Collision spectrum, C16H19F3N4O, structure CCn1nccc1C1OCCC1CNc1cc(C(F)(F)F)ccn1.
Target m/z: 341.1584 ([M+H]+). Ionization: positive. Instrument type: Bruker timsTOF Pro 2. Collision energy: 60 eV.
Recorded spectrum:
81.045 9
94.066 12
121.077 41
126.016 18
146.022 100 C6H3F3N+
148.038 22 C6H5F3N+
167.119 9 C9H15N2O+
175.049 96 C7H6F3N2+
Collision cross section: 174.7
